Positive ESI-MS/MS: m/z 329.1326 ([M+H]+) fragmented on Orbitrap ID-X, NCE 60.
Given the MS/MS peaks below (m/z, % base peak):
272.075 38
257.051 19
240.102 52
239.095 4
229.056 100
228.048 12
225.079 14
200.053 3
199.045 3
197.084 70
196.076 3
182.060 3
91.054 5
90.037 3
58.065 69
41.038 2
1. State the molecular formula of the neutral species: C18H20N2O2S
2. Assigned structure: O(C)c1ccc2nc3ccc(OC)cc3c(SCCCN)c2c1
